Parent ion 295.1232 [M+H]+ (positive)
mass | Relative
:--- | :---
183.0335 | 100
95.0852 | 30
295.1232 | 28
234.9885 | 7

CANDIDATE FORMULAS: C13H24ClO3P (+2.6 ppm), C13H18N4O2S (+3.0 ppm), C11H20FN2O4P (+4.9 ppm); 17 CHNOPSFCl formulas within 5 ppm
FORMULA: C13H18N4O2S
FRAGMENTS: 183.0335 C6H7N4OS+; 95.0852 C7H11+
SMILES: c1nc(NC2CCC(O)C(C)C2)nc2c1NC(=O)CS2
INSTRUMENT: Orbitrap ID-X
COLLISION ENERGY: NCE 30%
